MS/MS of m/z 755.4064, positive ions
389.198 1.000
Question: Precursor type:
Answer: [2M+Na]+
Question: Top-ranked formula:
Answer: C18H30N4O2S
Question: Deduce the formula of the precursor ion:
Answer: C36H60N8NaO4S2+
Question: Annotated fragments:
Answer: 389.198 C18H30N4NaO2S+
Question: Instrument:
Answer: Bruker timsTOF Pro 2
Question: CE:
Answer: 40 eV
Question: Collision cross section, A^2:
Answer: 261.1
